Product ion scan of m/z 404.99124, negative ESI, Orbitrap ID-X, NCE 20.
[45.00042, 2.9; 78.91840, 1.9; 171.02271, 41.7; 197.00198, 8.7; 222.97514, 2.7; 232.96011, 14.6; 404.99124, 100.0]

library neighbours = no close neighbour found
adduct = [M-H]-
formula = C17H15BrN2O3S
smiles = NS(=O)(=O)c1cccc(NC(=O)C2C3Cc4c(Br)cccc4C32)c1
